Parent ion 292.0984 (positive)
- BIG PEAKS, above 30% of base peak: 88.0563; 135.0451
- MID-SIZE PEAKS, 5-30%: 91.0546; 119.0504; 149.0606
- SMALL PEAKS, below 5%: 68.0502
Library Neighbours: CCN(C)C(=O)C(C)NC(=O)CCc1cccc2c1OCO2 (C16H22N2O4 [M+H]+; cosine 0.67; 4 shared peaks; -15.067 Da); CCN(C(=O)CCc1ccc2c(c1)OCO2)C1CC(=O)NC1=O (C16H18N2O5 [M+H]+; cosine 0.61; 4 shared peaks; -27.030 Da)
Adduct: [M+H-NH3]+
Formula: C15H17FN2O4
Fragments: 91.0546 C7H7+; 88.0563 C4H7FN+; 68.0502 C4H6N+
Diagnostic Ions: 91.0546 = benzyl/tropylium
Rdbe: 8
Groups: amide, benzene ring, pyrrolidine
Smiles: NC(=O)C1CC(F)CN1C(=O)CCc1cccc2c1OCO2
Name: (2S,4R)-1-[3-(1,3-dioxaindan-4-yl)propanoyl]-4-fluoropyrrolidine-2-carboxamide
Instrument: Bruker timsTOF Pro 2
Collision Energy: 40 eV
Ccs: 164.6
